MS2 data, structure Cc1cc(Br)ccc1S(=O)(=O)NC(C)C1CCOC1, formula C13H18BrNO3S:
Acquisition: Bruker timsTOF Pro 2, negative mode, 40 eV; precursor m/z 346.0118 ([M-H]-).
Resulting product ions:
78.919:60[Br-] 105.998:3[C2H4NO2S-] 108.004:2[C6H4S-] 112.079:3[C6H10NO-] 159.036:3[C6H9NO2S-] 168.966:10[C7H6Br-] 168.991:2 178.054:12[C6H12NO3S-] 183.976:2 209.997:4 232.928:36[C7H6BrO2S-] 247.939:46[C7H7BrNO2S-] 346.012:100[C13H17BrNO3S-]
CCS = 168.0
